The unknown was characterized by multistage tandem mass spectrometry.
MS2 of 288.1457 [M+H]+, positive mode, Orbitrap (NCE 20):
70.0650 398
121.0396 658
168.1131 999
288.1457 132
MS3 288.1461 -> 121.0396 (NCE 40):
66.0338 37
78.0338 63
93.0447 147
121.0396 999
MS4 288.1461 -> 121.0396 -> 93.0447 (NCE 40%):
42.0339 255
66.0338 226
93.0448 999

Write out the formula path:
C14H18N5O2+ -(C8H13N3O)-> C6H5N2O+ -(CO)-> C5H5N2+
Q: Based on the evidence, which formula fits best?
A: C14H17N5O2
Q: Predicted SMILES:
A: CCc1nc(C2CCCN2C(=O)Nc2ccncc2)no1
